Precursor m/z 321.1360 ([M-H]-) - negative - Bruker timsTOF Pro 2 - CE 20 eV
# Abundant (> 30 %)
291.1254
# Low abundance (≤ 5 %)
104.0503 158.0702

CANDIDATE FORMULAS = C18H18N4O2 (+0.9 ppm), C13H18F4N4O (+5.0 ppm), C14H24ClFN2O3 (-8.3 ppm); 40 CHNOPSFCl formulas within 10 ppm
FORMULA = C18H18N4O2
FRAGMENTS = 291.1254 C17H15N4O-
GROUPS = amide, alcohol, benzene ring
SMILES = Cn1cnc(-c2ccc(C(=O)NC(CO)c3ccccc3)cc2)n1
